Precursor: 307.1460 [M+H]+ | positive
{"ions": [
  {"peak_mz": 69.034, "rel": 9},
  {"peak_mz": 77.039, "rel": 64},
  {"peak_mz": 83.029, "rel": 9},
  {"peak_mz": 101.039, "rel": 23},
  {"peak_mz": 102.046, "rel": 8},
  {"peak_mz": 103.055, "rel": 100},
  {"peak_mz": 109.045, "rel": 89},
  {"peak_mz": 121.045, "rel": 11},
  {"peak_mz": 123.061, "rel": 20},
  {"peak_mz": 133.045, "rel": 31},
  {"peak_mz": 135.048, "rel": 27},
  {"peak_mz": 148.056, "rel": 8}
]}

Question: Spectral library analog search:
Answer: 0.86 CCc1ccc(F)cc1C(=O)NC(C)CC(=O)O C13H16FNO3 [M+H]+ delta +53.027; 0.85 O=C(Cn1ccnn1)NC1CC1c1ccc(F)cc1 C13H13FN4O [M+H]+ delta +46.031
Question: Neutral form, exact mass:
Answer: 306.1380
Question: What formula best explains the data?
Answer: C16H19FN2O3
Question: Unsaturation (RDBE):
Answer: 8
Question: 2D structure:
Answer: C1OCC1(NC(=O)C1CC(C)CC(=O)N1)c1ccccc1F
Question: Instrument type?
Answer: Bruker timsTOF Pro 2
Question: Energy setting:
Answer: 60 eV
Question: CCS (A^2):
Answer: 176.4
